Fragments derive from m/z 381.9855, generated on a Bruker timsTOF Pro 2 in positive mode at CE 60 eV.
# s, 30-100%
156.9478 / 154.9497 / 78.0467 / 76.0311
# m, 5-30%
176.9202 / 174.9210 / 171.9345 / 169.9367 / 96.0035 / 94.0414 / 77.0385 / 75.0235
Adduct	[M+H]+
Formula	C14H12BrN3O3S
Smiles	c1cc(Br)cc(S(=O)(=O)n2nnc3cc(C)ccc32)c1OC
